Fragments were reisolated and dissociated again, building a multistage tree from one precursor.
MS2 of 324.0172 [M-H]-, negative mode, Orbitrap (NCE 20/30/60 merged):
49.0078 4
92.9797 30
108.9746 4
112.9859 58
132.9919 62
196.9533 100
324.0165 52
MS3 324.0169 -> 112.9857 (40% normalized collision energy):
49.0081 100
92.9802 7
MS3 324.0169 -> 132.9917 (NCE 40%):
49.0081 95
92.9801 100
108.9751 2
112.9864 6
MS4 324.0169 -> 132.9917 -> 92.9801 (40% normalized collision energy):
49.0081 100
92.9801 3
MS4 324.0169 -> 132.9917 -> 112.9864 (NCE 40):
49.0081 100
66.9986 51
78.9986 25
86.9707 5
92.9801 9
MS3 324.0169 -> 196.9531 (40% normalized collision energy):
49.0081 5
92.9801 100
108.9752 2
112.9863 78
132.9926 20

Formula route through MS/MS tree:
C11H12F2NO4S2- -(C6H10FNO4S)-> C5H2FS-
Formula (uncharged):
C11H13F2NO4S2
Putative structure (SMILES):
FC(F)c1cscc1S(=O)(=O)N1CCCCC1C(=O)O
